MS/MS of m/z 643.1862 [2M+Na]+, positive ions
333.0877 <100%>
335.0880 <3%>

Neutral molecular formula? C14H18N2O4S. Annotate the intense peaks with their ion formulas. 333.0877 C14H18N2NaO4S+. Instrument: Bruker timsTOF Pro 2. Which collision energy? 40 eV. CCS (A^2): 238.3.
